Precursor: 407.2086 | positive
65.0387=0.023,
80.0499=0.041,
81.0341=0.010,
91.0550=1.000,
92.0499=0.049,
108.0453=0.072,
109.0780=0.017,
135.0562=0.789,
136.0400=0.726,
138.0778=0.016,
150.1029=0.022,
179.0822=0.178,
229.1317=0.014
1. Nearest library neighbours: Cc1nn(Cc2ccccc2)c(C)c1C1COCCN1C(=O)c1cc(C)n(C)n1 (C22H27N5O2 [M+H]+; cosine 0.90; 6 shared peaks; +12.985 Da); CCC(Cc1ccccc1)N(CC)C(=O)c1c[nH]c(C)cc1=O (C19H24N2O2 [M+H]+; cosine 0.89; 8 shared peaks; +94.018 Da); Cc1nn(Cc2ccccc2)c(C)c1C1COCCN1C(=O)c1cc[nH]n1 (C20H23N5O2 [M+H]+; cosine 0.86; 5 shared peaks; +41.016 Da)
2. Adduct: [M+H]+
3. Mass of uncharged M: 406.2005
4. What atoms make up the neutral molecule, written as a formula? C23H26N4O3
5. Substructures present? amide, benzene ring, pyridine, morpholine, pyrazole
6. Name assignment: 5-[3-(1-benzyl-3,5-dimethyl-1H-pyrazol-4-yl)morpholine-4-carbonyl]-2-methyl-1,4-dihydropyridin-4-one
7. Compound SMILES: Cc1cc(=O)c(C(=O)N2CCOCC2c2c(C)nn(Cc3ccccc3)c2C)c[nH]1
8. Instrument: Bruker timsTOF Pro 2
9. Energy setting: 60 eV
10. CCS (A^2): 185.6
